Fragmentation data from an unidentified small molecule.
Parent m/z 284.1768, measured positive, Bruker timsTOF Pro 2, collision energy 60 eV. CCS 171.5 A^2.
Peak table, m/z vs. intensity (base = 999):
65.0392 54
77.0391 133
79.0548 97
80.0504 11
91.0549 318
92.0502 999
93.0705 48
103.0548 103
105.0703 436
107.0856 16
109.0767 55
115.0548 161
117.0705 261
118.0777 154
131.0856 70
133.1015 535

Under [M+H]+, neutral M equals 284.1768 - 1.0073 = 283.1695 Da.
formula_candidates=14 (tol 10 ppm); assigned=C17H21N3O; error=+3.7 ppm; rdbe=9
Key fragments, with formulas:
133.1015 C10H13+, loss of C7H9N3O
118.0777 C9H10+, loss of C8H12N3O
117.0705 C9H9+, loss of C8H13N3O
115.0548 C9H7+, loss of C8H15N3O
105.0703 C8H9+, loss of C9H13N3O
92.0502 C6H6N+, loss of C11H16N2O
91.0549 C7H7+, loss of C10H15N3O; benzyl/tropylium
Matched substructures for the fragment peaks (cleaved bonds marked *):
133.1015 *Cc1c(C)cc(C)cc1C
118.0777 *c1c(C)cc(C)cc1C
117.0705 *c1c(C)cc(C)cc1C
92.0502 *Cc1ccccn1
Record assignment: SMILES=Cc1cc(C)c(CNC(=O)NCc2ccccn2)c(C)c1; formula=C17H21N3O
